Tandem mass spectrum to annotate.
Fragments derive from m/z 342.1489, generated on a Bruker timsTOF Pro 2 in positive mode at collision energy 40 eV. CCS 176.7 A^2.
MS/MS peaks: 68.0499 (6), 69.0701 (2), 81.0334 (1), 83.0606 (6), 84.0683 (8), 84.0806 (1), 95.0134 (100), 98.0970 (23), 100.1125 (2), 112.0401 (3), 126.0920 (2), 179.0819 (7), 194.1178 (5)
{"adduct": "[M+H]+", "neutral_mass": "341.1409", "precursor_ion": "C15H24N3O4S+", "fragments": "98.0970 C6H12N+, 95.0134 C5H3O2+, 84.0683 C4H8N2+", "formula": "C15H23N3O4S", "rdbe": "6", "groups": "amide; sulfonamide; piperidine; piperazine; furan", "smiles": "CC1CCN(S(=O)(=O)N2CCN(C(=O)c3ccco3)CC2)CC1"}
